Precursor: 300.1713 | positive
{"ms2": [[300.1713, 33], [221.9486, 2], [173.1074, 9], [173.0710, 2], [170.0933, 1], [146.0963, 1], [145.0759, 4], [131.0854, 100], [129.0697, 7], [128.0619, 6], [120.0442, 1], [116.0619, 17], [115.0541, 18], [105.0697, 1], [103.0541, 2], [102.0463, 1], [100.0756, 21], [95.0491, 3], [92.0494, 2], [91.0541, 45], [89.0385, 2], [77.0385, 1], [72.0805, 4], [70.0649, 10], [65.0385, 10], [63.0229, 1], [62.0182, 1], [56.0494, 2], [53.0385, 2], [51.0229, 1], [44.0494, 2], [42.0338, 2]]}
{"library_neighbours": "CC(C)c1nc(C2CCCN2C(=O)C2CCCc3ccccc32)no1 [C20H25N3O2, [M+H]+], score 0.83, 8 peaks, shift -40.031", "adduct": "[M+H]+", "candidate_formulas": "C11H27Cl2N5 (-1.1 ppm), C9H23ClFN7O (+1.2 ppm), C17H21N3O2 (+2.2 ppm); 11 CHNOPSFCl formulas within 5 ppm", "formula": "C17H21N3O2", "fragments": "131.0854 C10H11+, 100.0756 C5H10NO+, 91.0541 C7H7+", "diagnostic_ions": "100.0756 = methylene-morpholinium, 91.0541 = benzyl/tropylium", "groups": "tertiary amine; benzene ring; morpholine", "smiles": "CN1CCOC(c2nc(Cc3ccc4c(c3)CCC4)no2)C1", "instrument": "Orbitrap ID-X, MSn scans merged into one pseudo-MS2", "collision_energy": "merged NCE 20/30/40/60"}
